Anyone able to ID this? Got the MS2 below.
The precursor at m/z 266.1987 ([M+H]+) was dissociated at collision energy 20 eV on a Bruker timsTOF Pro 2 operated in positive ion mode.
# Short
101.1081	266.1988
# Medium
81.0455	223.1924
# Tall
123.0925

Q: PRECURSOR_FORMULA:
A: C13H24N5O+
Q: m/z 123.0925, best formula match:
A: C7H11N2+
Q: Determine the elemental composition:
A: C13H23N5O
Q: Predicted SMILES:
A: n1cc(CN2CCCN(C(N)=O)CC2)cn1C(C)C
